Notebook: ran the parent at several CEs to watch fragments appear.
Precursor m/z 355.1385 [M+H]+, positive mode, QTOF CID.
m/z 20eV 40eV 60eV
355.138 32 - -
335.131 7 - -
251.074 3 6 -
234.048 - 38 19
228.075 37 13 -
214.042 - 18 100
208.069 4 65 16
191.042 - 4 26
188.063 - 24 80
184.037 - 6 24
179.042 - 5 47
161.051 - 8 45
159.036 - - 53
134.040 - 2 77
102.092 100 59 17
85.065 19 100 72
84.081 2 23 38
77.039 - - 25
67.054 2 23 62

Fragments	234.048 C11H6F2N3O+, 228.075 C10H9F3N3+, 208.069 C10H8F2N3+, 191.042 C10H5F2N2+, 102.092 C5H12NO+, 85.065 C5H9O+, 84.081 C5H10N+, 77.039 C6H5+
Formula	C16H17F3N4O2
Smiles	O=C(NCC1CCCO1)Nc1cnn(-c2ccccc2)c1C(F)(F)F
